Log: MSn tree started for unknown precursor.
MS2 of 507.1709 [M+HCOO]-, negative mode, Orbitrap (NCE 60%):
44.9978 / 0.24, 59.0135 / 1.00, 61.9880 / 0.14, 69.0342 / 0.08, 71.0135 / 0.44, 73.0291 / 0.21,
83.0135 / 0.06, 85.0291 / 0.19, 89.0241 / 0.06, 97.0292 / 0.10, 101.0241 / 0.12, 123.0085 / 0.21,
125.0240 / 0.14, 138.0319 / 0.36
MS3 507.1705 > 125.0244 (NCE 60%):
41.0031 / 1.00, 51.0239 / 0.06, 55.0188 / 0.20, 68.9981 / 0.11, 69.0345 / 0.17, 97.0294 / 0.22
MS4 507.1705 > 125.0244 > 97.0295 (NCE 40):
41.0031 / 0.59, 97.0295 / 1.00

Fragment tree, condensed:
C21H31O14- -(C15H26O11)-> C6H5O3- -(CO)-> C5H5O2-
{"formula": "C20H30O12", "class": "Carbohydrates and carbohydrate conjugates", "smiles": "COc1ccc(OC2OC(COC3OC(C)C(O)C(O)C3O)C(O)C(O)C2O)cc1OC"}
